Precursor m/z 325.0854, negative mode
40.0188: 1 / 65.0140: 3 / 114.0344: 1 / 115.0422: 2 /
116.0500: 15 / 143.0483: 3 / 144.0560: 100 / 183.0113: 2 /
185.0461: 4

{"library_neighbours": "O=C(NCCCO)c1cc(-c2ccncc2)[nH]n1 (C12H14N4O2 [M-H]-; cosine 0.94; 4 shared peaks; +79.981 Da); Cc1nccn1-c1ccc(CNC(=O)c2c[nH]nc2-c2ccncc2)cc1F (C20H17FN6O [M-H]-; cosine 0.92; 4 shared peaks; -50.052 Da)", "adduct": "[M-H]-", "formula": "C17H15ClN4O", "fragments": "185.0461 C9H5N4O-, 144.0560 C8H6N3-, 143.0483 C8H5N3-, 116.0500 C8H6N-", "smiles": "CC(NC(=O)c1cn[nH]c1-c1cccnc1)c1ccc(Cl)cc1", "instrument": "Orbitrap ID-X", "collision_energy": "60% (normalized)"}
